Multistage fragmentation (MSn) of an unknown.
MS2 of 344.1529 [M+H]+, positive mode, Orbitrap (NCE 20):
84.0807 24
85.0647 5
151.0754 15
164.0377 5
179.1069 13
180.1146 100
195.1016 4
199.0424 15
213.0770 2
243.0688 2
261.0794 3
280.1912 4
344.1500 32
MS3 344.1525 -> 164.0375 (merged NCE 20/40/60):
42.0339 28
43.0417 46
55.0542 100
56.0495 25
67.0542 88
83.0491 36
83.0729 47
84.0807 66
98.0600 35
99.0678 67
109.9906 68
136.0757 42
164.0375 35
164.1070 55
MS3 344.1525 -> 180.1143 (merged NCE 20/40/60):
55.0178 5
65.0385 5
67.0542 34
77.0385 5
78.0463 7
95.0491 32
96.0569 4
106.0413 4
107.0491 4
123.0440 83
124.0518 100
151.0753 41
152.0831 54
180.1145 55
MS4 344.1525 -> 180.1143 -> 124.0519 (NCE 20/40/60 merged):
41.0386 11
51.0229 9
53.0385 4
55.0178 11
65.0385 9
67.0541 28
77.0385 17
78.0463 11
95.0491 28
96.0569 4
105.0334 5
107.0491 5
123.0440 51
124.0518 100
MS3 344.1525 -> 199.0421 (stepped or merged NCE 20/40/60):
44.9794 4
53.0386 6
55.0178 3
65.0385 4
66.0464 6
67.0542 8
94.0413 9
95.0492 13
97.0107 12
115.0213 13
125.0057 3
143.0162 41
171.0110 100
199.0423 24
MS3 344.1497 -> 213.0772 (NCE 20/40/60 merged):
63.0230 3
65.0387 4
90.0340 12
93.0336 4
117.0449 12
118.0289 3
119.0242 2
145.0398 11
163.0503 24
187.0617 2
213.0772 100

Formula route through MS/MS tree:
C16H26NO5S+ -(C11H16O2)-> C5H10NO3S+
C16H26NO5S+ -(C5H10NO3S)-> C11H16O2+ -(C4H8)-> C7H8O2+
C16H26NO5S+ -(C7H15NO2)-> C9H11O3S+
Formula	C16H25NO5S
Smiles	CCOc1cc(S(=O)(=O)NCC2CCCO2)c(OCC)cc1C
